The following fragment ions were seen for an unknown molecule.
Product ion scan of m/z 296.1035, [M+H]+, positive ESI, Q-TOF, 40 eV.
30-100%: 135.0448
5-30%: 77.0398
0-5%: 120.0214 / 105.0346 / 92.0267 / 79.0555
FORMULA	C16H13N3O3
NAME	2-methoxy-N-(4-phenyl-1,2,5-oxadiazol-3-yl)benzamide
SMILES	COc1ccccc1C(=O)Nc1nonc1-c1ccccc1
